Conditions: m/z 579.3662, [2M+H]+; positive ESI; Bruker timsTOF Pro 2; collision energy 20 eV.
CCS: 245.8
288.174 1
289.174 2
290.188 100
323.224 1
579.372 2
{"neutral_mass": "289.1790", "formula": "C16H23N3O2", "rdbe": "7"}
